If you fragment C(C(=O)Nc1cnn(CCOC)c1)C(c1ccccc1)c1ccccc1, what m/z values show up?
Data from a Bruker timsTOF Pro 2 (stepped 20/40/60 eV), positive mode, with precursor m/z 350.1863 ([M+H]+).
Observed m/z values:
(140.082 0.04), (142.098 0.03), (152.063 0.26), (165.071 0.26), (167.087 1.00), (230.130 0.02), (272.140 0.03), (350.187 0.98)
